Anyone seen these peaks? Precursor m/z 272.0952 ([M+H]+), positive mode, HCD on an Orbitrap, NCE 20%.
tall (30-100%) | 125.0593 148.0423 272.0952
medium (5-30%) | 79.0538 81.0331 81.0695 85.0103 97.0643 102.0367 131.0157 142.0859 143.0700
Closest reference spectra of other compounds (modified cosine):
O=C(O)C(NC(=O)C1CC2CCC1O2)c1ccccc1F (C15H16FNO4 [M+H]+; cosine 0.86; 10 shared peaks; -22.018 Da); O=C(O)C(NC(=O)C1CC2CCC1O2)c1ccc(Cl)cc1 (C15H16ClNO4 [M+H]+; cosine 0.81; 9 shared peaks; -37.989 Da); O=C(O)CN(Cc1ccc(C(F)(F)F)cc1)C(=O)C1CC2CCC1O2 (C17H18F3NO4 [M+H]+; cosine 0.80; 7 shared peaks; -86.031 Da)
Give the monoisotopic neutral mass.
271.0878
Formula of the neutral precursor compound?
C12H17NO4S
Suggested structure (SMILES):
O=C(O)C1CC(NC(=O)C2CC3CCC2O3)CS1
